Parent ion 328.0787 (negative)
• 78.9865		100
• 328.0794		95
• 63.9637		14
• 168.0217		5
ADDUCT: [M-H]-
NEUTRAL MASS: 329.0852
CANDIDATE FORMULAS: C12H15N3O8 (+0.2 ppm), C15H20ClNO3S (+2.2 ppm), C11H13F2N7OS (-3.2 ppm); 68 CHNOPSFCl formulas within 10 ppm
FORMULA: C15H20ClNO3S
SMILES: Cc1cc(C(=O)NC2CCCCC2S(C)(=O)=O)ccc1Cl
NAME: 4-chloro-N-[(1R,2R)-2-methanesulfonylcyclohexyl]-3-methylbenzamide
INSTRUMENT: Bruker timsTOF Pro 2
COLLISION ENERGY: 20/40/60 eV combined
CCS: 178.4
